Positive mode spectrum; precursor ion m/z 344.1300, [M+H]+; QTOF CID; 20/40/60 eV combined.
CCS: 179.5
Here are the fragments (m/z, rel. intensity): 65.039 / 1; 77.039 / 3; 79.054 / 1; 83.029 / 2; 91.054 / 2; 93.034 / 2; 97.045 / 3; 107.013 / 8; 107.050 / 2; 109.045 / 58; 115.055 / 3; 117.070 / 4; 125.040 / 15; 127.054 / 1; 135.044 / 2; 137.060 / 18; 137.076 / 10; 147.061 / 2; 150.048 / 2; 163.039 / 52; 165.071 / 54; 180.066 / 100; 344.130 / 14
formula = C19H18FNO4
smiles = c12cccc(C(=O)NC3CCCOc4ccc(F)cc43)c1OCCO2
